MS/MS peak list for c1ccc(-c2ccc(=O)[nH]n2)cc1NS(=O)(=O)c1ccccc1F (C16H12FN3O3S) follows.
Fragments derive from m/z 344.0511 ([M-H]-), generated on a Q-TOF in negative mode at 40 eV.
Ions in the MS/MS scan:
S, 30-100%: 185.0605 186.0676 [C10H8N3O-] 190.0665 260.0836 344.0522 [C16H11FN3O3S-]. M, 5-30%: 191.0613 231.0687 280.0899.
Collision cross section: 177.0
